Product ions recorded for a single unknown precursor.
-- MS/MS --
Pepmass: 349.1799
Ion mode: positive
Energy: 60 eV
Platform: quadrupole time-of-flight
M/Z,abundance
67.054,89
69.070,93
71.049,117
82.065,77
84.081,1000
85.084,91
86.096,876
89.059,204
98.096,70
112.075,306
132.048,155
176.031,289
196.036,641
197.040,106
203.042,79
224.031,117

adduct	[M+H]+
formula	C15H28N2O5S
smiles	COCC(C)(O)C(=O)N1CCC(S(=O)(=O)N2CCCCC2)CC1
